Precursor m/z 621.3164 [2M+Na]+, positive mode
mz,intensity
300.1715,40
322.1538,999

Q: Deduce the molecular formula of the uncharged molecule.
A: C17H21N3O2
Q: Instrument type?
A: Bruker timsTOF Pro 2
Q: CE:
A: 20/40/60 eV combined
Q: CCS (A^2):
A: 248.4
